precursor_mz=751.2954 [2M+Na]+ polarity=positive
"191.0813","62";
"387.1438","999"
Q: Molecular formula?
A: C20H20N4O3
Q: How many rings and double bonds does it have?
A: 13
Q: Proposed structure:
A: O=C(NCc1cc(-c2ccccc2)on1)c1ccc(N2CCOCC2)nc1
Q: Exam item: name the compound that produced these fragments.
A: 6-(morpholin-4-yl)-N-[(5-phenyl-1,2-oxazol-3-yl)methyl]pyridine-3-carboxamide
Q: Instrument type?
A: Bruker timsTOF Pro 2
Q: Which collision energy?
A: 60 eV
Q: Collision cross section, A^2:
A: 282.9
